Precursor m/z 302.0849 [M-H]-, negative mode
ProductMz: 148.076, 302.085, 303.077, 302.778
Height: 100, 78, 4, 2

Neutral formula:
C16H17NO3S
Precursor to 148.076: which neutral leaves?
C7H6O2S
Identify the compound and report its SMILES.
Cc1ccc(CNC(=O)CCc2ccc(C(=O)O)cc2)s1
Instrument:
Bruker timsTOF Pro 2
Energy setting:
20 eV
Collision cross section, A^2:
187.2
